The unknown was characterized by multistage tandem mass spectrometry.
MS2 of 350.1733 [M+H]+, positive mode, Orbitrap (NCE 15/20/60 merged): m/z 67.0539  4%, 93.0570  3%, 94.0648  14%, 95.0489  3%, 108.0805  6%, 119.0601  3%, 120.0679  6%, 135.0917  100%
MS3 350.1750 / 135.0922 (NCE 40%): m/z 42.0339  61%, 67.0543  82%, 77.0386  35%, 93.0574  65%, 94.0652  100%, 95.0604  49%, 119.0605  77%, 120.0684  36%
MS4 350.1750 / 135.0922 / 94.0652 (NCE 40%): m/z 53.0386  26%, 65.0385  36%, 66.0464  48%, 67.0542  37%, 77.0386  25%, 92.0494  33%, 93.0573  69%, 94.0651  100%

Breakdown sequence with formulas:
C17H25ClN5O+, minus C9H14ClN3O gives C8H11N2+, minus C2H3N gives C6H8N+
formula: C17H24ClN5O
smiles: Cn1cc(CNC2CC(Cn3cc(Cl)cn3)CC2O)c(C2CC2)n1
